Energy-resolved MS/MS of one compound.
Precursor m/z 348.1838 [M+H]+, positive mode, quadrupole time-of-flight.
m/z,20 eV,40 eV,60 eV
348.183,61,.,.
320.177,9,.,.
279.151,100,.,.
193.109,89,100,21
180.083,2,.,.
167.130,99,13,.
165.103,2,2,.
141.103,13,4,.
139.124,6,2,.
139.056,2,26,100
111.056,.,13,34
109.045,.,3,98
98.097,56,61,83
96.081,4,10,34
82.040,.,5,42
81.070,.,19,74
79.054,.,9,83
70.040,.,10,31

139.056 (C8H8FO+) becomes the base peak at high energy, while 279.151 (C15H20FN2O2+) holds that role at low energy.
{"fragments": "279.151 C15H20FN2O2+, 141.103 C7H13N2O+, 139.056 C8H8FO+, 109.045 C7H6F+, 98.097 C6H12N+, 96.081 C6H10N+, 82.040 C3H4N3+, 81.070 C6H9+", "formula": "C17H22FN5O2", "smiles": "COc1cc(F)cc(CNC(=O)N2CCCC(Cn3ccnn3)C2)c1", "name": "N-[(3-fluoro-5-methoxyphenyl)methyl]-3-[(1H-1,2,3-triazol-1-yl)methyl]piperidine-1-carboxamide"}
